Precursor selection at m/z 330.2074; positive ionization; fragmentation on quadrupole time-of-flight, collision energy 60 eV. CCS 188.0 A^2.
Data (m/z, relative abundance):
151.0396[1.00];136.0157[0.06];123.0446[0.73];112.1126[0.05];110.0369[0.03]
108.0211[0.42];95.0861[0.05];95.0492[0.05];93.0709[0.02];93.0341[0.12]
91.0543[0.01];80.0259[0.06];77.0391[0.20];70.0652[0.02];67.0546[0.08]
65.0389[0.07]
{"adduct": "[M+H]+", "formula": "C20H27NO3", "smiles": "COc1cc(C(=O)N2CCCC2C2CC2)ccc1OC1CCCC1"}
